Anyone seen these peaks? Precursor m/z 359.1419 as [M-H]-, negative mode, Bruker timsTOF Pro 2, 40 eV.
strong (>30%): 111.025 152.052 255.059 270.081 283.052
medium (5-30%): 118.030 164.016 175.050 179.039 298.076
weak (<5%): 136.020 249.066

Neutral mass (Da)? 360.1485. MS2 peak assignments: 298.076 C16H11FN2O3-; 249.066 C15H9N2O2-; 179.039 C9H6FNO2-; 175.050 C9H7N2O2-; 152.052 C8H7FNO-; 111.025 C6H4FO-. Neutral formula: C19H21FN2O4. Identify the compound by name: ethyl N-(3-{[(3-fluoro-4-methoxyphenyl)methyl](methyl)carbamoyl}phenyl)carbamate. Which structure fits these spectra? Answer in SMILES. CCOC(=O)Nc1cccc(C(=O)N(C)Cc2ccc(OC)c(F)c2)c1.
